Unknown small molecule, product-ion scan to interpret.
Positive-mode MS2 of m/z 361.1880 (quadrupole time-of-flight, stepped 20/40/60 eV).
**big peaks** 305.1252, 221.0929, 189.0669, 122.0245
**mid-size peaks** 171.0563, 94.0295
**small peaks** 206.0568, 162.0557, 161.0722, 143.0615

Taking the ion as [M+H]+, the neutral mass is 361.1880 - 1.0073 = 360.1807 Da.
For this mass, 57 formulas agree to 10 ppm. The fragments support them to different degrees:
C18H24N4O4 +2.7 ppm, 100%
C10H28N6O6S +4.5 ppm, 60%
C13H25ClN8O2 +5.1 ppm, 72%
C12H25N8O3P +5.6 ppm, 73%
C18H25ClN6 -6.1 ppm, 50%
C18H24N4O4 was retained as the molecular formula: +2.7 ppm, RDBE 9, best fragment agreement.
Going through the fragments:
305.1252 C14H17N4O4+, loss of C4H8
221.0929 C11H13N2O3+, loss of C7H12N2O
189.0669 C10H9N2O2+, loss of C8H16N2O2
171.0563 C10H7N2O+, loss of C8H18N2O3
161.0722 C9H9N2O+, loss of C9H16N2O3
122.0245 C6H4NO2+, loss of C12H21N3O2
94.0295 C5H4NO+, loss of C13H21N3O3
Identity: 2-(butan-2-yloxy)-4-[(2R,4R)-4-methoxy-2-(5-methyl-1,3,4-oxadiazol-2-yl)pyrrolidine-1-carbonyl]pyridine, C18H24N4O4, structure C1C(OC)CN(C(=O)c2ccnc(OC(C)CC)c2)C1c1nnc(C)o1.
